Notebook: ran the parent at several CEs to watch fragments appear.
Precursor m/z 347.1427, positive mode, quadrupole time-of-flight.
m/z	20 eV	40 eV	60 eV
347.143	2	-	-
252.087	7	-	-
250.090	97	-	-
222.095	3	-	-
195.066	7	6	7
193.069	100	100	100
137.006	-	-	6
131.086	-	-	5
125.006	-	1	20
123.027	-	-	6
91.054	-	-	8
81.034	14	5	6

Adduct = [M+H]+
Fragments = 250.090 C13H16NO2S+, 193.069 C11H13OS+, 125.006 C6H5OS+, 81.034 C5H5O+
Formula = C18H22N2O3S
Smiles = O=C(CNC(=O)c1cc2c(s1)CCCCCC2)NCc1ccco1
Name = 2-({4H,5H,6H,7H,8H,9H-cycloocta[b]thiophen-2-yl}formamido)-N-[(furan-2-yl)methyl]acetamide
